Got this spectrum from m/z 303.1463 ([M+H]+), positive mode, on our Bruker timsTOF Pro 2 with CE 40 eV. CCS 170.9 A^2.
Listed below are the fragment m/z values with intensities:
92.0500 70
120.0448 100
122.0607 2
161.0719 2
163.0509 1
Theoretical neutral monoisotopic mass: 302.1379
Predicted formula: C15H18N4O3
Formula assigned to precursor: C15H19N4O3+
Best-matching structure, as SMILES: COC1CC(c2nc(C)no2)N(C(=O)c2ccc(C)nc2)C1
